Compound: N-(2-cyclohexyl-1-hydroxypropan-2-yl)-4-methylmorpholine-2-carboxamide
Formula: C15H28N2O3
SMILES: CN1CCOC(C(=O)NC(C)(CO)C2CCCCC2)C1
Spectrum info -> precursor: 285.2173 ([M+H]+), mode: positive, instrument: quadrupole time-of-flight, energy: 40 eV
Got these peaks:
major	100.0764 [C5H10NO+]
moderate	145.0978 [C6H13N2O2+] 81.0710 [C6H9+]
minor	127.0880 [C6H11N2O+] 123.1176 [C9H15+] 79.0554 [C6H7+] 72.0824 [C4H10N+] 70.0666 [C4H8N+]
CCS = 176.8
